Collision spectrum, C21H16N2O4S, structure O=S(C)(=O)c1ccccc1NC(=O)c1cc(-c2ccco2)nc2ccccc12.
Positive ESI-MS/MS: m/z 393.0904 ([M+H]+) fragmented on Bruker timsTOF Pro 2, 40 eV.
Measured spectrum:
167.073:5 | 194.061:8 "C13H8NO+" | 195.069:100 | 222.055:5 "C14H8NO2+" | 285.103:23 "C19H13N2O+" | 286.109:14 | 313.097:13 "C20H13N2O2+" | 314.104:11 | 393.090:19 "C21H17N2O4S+"
